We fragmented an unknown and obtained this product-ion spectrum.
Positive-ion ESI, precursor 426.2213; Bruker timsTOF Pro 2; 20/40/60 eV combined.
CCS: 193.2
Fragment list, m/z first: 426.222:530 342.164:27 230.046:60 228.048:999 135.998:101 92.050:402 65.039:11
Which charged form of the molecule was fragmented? [M+H]+. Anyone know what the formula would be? C24H31N3O2S. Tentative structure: CC1CN(C(=O)C(C)(C)C)CC(C)N1C(=O)c1ccc(SCc2cccnc2)cc1.
